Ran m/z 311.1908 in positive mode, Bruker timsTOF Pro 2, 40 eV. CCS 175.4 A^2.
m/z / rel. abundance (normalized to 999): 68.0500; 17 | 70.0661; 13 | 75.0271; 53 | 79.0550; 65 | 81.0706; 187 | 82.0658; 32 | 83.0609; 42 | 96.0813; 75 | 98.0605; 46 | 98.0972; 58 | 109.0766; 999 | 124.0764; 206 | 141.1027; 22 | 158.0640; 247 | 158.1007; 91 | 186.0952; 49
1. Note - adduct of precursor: [M+H]+
2. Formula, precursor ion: C15H27N4OS+
3. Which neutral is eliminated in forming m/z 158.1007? C7H11N3O
4. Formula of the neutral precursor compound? C15H26N4OS
5. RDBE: 5
6. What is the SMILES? CCSC1CCCCN(C(=O)NC(C)c2cnn(C)c2)C1
